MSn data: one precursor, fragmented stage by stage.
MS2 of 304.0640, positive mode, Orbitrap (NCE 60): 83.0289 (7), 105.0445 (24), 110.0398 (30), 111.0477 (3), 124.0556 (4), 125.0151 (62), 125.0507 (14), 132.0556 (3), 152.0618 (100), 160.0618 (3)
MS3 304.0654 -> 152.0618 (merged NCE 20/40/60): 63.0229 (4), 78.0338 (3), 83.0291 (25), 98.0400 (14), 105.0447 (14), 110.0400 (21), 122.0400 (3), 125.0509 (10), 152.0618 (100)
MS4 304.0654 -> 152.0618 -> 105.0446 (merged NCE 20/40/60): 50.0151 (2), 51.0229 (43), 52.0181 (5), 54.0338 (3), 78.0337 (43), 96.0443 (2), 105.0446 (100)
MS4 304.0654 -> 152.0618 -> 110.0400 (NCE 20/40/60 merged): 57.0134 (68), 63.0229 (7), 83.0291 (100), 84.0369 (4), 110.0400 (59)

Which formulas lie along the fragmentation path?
C15H12ClFN3O+ -(C8H5ClO)-> C7H7FN3+ -(CH2FN)-> C6H5N2+
C15H12ClFN3O+ -(C8H5ClO)-> C7H7FN3+ -(CH2N2)-> C6H5FN+
- Fragmented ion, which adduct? [M+H]+
- Composition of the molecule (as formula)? C15H11ClFN3O
- SMILES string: O=C(Cc1cccc(Cl)c1)Nc1n[nH]c2cccc(F)c12
- Any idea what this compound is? EDJ-MED-c8e7a002-13
